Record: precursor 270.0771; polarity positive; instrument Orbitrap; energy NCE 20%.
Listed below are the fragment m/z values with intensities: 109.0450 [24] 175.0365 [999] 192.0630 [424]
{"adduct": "[M]+", "formula": "C12H15ClN2O3", "precursor_ion": "C12H15ClN2O3+"}
